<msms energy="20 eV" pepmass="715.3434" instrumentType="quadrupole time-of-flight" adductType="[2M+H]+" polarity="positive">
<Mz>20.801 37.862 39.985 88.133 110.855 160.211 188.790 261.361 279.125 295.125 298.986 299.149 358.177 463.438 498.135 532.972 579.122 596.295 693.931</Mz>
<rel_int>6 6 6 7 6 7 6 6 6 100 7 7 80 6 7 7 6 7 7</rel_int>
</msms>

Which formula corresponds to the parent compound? C19H23N3O4
